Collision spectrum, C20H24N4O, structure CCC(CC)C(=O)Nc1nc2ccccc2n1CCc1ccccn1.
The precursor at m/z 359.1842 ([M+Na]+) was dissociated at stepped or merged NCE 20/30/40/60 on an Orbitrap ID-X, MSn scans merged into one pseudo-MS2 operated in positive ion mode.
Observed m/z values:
254.126; 100 | 106.065; 34 | 359.184; 16 | 96.044; 7 | 78.034; 7
